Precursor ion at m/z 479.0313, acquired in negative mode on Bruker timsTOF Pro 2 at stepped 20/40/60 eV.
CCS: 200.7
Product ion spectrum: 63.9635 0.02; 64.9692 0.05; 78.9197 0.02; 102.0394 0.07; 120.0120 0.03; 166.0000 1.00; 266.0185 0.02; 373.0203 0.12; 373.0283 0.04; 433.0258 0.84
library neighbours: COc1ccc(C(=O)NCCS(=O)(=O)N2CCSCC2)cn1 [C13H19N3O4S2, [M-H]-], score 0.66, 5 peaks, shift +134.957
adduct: [M+HCOO]-
formula: C16H23BrN2O3S2
neutral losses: CH2O2 (formic acid from the adduct) to 433.0258
groups: amide, sulfonamide, thioether, benzene ring, aryl bromide
smiles: CC(C)(C(=O)NCCS(=O)(=O)N1CCSCC1)c1cccc(Br)c1
